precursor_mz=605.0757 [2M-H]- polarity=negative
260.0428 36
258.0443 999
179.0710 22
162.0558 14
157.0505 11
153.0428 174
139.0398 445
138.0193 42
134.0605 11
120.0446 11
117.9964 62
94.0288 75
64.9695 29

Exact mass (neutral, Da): 303.0413
What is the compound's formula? C11H13NO7S
MS2 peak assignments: 258.0443 C10H12NO5S-, 139.0398 C7H7O3-, 117.9964 C3H4NO2S-
Resolved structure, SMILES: COC(=O)c1cc(S(=O)(=O)N2CC(C(=O)O)C2)oc1C
Instrument: Bruker timsTOF Pro 2
Which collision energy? 60 eV
CCS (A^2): 218.8
